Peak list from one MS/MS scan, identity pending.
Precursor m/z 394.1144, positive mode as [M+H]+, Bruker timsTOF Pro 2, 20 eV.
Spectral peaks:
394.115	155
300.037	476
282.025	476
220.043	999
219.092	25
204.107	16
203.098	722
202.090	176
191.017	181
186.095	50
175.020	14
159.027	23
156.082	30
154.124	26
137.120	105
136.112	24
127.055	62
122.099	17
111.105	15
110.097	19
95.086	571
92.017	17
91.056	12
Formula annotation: C19H23NO4S2. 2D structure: O=S(=O)(c1ccc2ccccc2c1)N1CCS(=O)(=O)C2(CCCCC2)C1.
